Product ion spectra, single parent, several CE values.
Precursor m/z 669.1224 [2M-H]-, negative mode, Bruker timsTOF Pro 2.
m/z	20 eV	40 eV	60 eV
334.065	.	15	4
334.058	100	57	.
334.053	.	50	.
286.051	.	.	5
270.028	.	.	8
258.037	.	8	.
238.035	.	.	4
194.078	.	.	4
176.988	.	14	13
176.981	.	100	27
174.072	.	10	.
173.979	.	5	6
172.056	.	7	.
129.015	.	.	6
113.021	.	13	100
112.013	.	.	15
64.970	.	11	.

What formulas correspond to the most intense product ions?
113.021 C6H3F2-; 64.970 HO2S-
Formula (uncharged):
C13H15F2NO5S
Give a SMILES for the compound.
COCC1(C(=O)O)CCCN1S(=O)(=O)c1cccc(F)c1F
Proper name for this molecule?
1-(2,3-difluorobenzenesulfonyl)-2-(methoxymethyl)pyrrolidine-2-carboxylic acid
